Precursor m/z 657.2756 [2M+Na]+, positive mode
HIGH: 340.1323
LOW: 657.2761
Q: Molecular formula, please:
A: C18H20FNO3
Q: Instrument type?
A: Bruker timsTOF Pro 2
Q: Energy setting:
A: 20/40/60 eV combined
Q: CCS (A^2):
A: 249.3
